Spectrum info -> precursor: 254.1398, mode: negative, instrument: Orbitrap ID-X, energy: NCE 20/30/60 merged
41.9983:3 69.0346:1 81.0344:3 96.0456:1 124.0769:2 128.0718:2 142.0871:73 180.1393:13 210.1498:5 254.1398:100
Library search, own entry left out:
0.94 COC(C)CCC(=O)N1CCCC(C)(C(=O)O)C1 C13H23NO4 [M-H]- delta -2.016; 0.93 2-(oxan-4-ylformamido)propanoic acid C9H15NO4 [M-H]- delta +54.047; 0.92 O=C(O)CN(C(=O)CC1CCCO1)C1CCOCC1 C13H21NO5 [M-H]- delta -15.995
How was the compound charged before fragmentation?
[M-H]-
Neutral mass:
255.1471
Molecular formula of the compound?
C13H21NO4
Which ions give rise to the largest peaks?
210.1498 C12H20NO2-; 180.1393 C11H18NO-; 142.0871 C7H12NO2-
Substructures:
carboxylic acid; amide; piperidine
What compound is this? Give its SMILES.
O=C(O)CC1CCN(C(=O)CC2CCCO2)CC1
